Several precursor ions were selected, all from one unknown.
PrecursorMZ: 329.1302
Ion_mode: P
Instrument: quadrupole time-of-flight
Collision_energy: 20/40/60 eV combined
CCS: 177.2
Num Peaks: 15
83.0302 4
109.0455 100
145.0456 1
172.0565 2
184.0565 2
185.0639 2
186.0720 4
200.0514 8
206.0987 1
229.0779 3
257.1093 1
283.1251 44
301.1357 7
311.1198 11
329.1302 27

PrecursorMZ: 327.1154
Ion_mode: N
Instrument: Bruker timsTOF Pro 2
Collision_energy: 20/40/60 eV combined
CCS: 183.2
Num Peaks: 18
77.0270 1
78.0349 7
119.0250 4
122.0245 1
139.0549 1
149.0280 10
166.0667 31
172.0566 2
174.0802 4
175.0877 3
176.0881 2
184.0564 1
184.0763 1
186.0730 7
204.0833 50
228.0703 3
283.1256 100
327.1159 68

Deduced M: 328.1229 from 329.1302 as [M+H]+, 328.1227 from 327.1154 as [M-H]-.
Question: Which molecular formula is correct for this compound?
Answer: C18H17FN2O3
Question: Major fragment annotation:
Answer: from the [M-H]- precursor, 283.1256 C17H16FN2O-; 204.0833 C12H11FNO-; 186.0730 C12H9FN-; 166.0667 C12H8N-; 149.0280 C8H4FNO-
Question: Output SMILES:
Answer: O=C(O)c1ccnc(C(=O)N(Cc2ccc(F)cc2)CC2CC2)c1
Question: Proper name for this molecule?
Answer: 2-[(cyclopropylmethyl)[(4-fluorophenyl)methyl]carbamoyl]pyridine-4-carboxylic acid
